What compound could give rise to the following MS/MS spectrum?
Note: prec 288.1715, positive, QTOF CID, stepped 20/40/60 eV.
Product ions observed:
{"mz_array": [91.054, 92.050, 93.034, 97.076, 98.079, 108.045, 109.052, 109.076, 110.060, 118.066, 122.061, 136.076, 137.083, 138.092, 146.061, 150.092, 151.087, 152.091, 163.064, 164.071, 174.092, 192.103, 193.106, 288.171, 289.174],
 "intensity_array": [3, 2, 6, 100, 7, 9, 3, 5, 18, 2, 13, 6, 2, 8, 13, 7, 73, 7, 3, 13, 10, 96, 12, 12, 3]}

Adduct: [M+H]+
Neutral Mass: 287.1634
Formula: C16H21N3O2
Rdbe: 8
Groups: amide; benzene ring; pyrazole
Smiles: c1cc(OCC)ccc1NC(=O)CCn1nc(C)cc1C
Name: 3-(3,5-dimethyl-1H-pyrazol-1-yl)-N-(4-ethoxyphenyl)propanamide
